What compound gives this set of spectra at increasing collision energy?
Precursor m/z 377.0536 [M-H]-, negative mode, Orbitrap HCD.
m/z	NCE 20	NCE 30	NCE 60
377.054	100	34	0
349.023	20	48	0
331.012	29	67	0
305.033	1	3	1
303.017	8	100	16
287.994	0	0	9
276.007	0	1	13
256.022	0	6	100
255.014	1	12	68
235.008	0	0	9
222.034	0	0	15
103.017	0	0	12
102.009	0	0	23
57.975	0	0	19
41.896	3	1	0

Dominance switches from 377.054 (C16H14FN4O2S2-) to 256.022 (C9H10N3O2S2-) across the collision energy range.
1. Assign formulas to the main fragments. 349.023 C14H10FN4O2S2-; 331.012 C14H8FN4OS2-; 303.017 C13H8FN4S2-; 276.007 C12H7FN3S2-; 256.022 C9H10N3O2S2-; 255.014 C12H4FN4S-; 222.034 C9H8N3O2S-
2. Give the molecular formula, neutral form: C16H15FN4O2S2
3. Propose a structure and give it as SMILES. CCOC(=O)c1sc2nc(SC)nc(Nc3ccc(F)cc3)c2c1N
